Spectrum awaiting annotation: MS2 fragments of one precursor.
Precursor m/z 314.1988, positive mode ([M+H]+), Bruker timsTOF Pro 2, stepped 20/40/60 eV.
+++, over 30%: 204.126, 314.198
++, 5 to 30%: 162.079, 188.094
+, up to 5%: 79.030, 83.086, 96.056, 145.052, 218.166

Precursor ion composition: C17H24N5O+
Major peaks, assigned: 204.126 C10H14N5+; 188.094 C9H10N5+; 162.079 C7H8N5+; 145.052 C7H5N4+
Peak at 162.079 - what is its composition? C7H8N5+
So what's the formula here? C17H23N5O
How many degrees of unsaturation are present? 9
Any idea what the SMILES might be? CC(C)c1cc(NC(=O)C2CC(C)(C)C2)n(-c2ncccn2)n1
